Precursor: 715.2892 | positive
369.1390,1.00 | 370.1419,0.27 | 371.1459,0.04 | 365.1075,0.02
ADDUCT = [2M+Na]+
NEUTRAL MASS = 346.1493
FORMULA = C19H20F2N2O2
INSTRUMENT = Bruker timsTOF Pro 2
COLLISION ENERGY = 20/40/60 eV combined
CCS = 253.1
